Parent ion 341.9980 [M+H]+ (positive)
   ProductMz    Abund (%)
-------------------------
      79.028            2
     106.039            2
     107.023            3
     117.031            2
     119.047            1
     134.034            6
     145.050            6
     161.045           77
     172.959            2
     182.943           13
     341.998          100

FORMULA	C14H8BrN5O
SMILES	c1cc(Br)ccc1-c1nc(-c2ccc3nncn3c2)no1
NAME	5-(4-BROMOPHENYL)-3-{[1,2,4]TRIAZOLO[4,3-A]PYRIDIN-6-YL}-1,2,4-OXADIAZOLE
INSTRUMENT	Orbitrap ID-X
COLLISION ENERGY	NCE 20/60 merged
